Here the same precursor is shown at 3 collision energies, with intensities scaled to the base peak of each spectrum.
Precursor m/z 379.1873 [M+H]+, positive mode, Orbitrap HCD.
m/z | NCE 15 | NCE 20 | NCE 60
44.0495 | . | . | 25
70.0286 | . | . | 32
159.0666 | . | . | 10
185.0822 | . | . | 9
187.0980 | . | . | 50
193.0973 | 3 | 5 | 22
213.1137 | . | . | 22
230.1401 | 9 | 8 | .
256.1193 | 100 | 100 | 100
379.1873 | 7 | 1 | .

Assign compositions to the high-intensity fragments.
256.1193 C13H14N5O+; 213.1137 C12H13N4+; 193.0973 C10H13N2O2+; 187.0980 C10H11N4+; 159.0666 C8H7N4+; 70.0286 C3H4NO+; 44.0495 C2H6N+
Neutral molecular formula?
C20H22N6O2
Structure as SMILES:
COc1ccccc1NC(=O)NCCn1nc(-c2cnccn2)cc1C1CC1
